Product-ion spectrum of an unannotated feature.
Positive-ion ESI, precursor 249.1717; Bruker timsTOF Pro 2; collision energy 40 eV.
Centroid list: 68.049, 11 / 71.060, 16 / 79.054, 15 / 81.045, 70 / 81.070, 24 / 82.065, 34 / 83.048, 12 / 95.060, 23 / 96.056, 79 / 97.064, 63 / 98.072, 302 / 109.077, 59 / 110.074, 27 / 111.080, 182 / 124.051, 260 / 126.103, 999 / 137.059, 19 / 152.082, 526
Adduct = [M+H]+
Neutral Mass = 248.1637
Formula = C13H20N4O
Rdbe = 6
Groups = urea; pyrazole
Smiles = CCc1cc(NC(=O)NC2CC3CC3C2)n(C)n1
